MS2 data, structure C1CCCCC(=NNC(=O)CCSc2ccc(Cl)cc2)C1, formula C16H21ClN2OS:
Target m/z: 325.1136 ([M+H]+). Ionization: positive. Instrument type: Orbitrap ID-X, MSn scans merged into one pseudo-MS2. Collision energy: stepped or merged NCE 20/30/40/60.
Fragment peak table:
```text
41.0386	24 "C3H5+"
55.0541	23 "C4H7+"
69.0697	40 "C5H9+"
72.0443	9 "C3H6NO+"
93.0697	16 "C7H9+"
108.0027	29 "C6H4S+"
110.0963	45 "C7H12N+"
127.1227	100 "C7H15N2+"
142.9715	32 "C6H4ClS+"
171.0028	15 "C8H8ClS+"
181.1334	29 "C10H17N2O+"
325.1131	21 "C16H22ClN2OS+"
```
